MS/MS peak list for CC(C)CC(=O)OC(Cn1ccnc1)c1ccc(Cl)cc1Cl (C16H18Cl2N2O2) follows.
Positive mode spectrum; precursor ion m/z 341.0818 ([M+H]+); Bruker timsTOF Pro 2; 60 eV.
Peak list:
136.0078 | 100% / 135.0001 | 45% / 69.0451 | 43% / 170.9771 | 32% / 203.0371 | 28% / 99.0233 | 27% / 162.0117 | 10% / 168.0700 | 9% / 163.0062 | 8% / 177.0353 | 8% / 125.0160 | 6% / 239.0145 | 6%
CCS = 182.0
